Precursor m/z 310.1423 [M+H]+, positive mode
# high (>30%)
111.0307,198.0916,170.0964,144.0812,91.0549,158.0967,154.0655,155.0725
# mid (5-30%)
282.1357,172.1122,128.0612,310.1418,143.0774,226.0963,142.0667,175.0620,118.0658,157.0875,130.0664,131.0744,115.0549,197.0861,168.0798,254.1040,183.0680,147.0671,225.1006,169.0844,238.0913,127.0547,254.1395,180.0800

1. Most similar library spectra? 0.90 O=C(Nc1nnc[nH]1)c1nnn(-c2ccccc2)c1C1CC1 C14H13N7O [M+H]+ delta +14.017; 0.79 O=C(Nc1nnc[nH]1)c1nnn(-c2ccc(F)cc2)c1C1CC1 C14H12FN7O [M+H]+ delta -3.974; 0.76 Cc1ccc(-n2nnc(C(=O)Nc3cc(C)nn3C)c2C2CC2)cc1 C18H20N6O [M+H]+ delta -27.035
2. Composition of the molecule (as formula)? C15H15N7O
3. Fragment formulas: 226.0963 C13H12N3O+; 183.0680 C10H7N4+; 111.0307 C3H3N4O+; 91.0549 C7H7+
4. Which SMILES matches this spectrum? Cc1ccc(-n2nnc(C(=O)Nc3nnc[nH]3)c2C2CC2)cc1
5. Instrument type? Bruker timsTOF Pro 2
6. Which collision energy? stepped 20/40/60 eV
